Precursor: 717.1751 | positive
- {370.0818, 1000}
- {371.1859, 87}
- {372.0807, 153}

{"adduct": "[2M+Na]+", "formula": "C18H18ClNO4", "instrument": "Bruker timsTOF Pro 2", "collision_energy": "stepped 20/40/60 eV", "ccs": "268.2"}
